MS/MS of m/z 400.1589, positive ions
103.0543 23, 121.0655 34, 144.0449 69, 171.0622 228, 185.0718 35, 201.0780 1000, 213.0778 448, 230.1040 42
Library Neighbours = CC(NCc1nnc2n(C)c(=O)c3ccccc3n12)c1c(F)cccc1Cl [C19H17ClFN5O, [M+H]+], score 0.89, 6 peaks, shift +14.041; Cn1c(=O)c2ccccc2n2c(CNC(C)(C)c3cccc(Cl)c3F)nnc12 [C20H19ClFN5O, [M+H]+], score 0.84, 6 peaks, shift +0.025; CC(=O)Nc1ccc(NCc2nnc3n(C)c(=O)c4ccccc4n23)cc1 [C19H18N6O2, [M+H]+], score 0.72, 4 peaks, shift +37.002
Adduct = [M+H]+
Neutral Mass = 399.1507
Candidate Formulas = C24H27Cl2N (-1.1 ppm), C20H19F2N5O2 (+2.4 ppm), C25H19F2N3 (-7.7 ppm), C13H26ClF4N3O4 (-8.0 ppm), C15H30NO7PS (+8.9 ppm); 116 CHNOPSFCl formulas within 10 ppm
Formula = C20H19F2N5O2
Fragments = 230.1040 C11H12N5O+, 171.0622 C9H9F2O+, 144.0449 C9H6NO+
Smiles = CC(NCc1nnc2n(C)c(=O)c3ccccc3n12)c1cccc(OC(F)F)c1
Name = 1-[({1-[3-(difluoromethoxy)phenyl]ethyl}amino)methyl]-4-methyl-4H,5H-[1,2,4]triazolo[4,3-a]quinazolin-5-one
Instrument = Bruker timsTOF Pro 2
Collision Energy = 40 eV
Ccs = 180.1
